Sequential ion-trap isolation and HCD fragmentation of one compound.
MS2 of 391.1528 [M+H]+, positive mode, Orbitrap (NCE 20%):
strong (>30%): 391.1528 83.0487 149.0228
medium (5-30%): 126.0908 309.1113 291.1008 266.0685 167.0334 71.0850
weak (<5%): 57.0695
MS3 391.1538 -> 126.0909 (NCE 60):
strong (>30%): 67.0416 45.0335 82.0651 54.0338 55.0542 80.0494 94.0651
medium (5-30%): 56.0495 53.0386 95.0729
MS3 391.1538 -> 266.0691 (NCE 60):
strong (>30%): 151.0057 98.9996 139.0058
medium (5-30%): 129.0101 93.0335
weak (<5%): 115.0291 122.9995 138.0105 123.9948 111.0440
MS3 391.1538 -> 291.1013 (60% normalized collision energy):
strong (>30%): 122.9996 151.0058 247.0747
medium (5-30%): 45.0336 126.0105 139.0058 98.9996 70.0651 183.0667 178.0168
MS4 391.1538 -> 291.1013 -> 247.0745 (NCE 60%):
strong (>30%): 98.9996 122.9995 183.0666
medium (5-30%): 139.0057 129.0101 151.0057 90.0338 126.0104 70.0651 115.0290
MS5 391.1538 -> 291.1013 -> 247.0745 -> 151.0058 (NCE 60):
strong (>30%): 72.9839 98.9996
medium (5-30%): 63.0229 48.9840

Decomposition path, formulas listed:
C19H24ClN4O3+ -(C12H12ClN3O2)-> C7H12NO+
1. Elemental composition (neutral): C19H23ClN4O3
2. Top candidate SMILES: CCCc1nc(C(=O)N2CCOCC23CCOC3)nn1-c1ccccc1Cl
